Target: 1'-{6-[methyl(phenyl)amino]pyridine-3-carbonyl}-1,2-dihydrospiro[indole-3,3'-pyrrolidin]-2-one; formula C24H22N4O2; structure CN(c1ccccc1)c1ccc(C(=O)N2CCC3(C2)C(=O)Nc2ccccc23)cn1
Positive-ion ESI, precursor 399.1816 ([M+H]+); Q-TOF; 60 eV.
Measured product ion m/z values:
Large (>30%): [156.0813 [C11H10N+],168.0685 [C11H8N2+],169.0760 [C11H9N2+],183.0920 [C12H11N2+],197.0713 [C12H9N2O+],211.0870 [C13H11N2O+]]
Medium (5-30%): [78.0346 [C5H4N+],106.0655 [C7H8N+],115.0547 [C9H7+],130.0657 [C9H8N+],141.0577 [C10H7N+],142.0652 [C10H8N+],154.0655 [C11H8N+],167.0715 [C12H9N+],182.0842 [C12H10N2+],213.1025 [C13H13N2O+]]
